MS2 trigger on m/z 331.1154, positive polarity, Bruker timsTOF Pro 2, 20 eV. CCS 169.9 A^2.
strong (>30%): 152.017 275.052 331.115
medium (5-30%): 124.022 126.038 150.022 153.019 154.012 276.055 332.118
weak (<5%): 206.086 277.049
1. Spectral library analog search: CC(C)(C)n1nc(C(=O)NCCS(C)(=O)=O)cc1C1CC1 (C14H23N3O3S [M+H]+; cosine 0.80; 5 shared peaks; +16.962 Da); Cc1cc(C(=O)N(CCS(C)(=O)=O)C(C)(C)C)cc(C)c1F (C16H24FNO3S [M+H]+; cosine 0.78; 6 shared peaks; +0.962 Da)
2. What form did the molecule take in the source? [M+H]+
3. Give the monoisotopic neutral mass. 330.1072
4. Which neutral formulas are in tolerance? C16H17F3O4 (+0.7 ppm), C19H19FO2S (-2.6 ppm), C14H22N2O3S2 (+2.8 ppm), C12H19FN6S2 (-4.7 ppm), C12H11FN10O (-6.1 ppm); 69 CHNOPSFCl formulas within 10 ppm
5. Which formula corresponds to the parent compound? C14H22N2O3S2
6. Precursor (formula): C14H23N2O3S2+
7. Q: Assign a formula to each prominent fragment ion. 275.052 C10H15N2O3S2+, 206.086 C8H16NO3S+, 152.017 C7H6NOS+, 150.022 C4H8NO3S+, 126.038 C6H8NS+, 124.022 C6H6NS+
8. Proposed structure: CC(C)(C)N(CCS(C)(=O)=O)C(=O)c1scnc1C1CC1
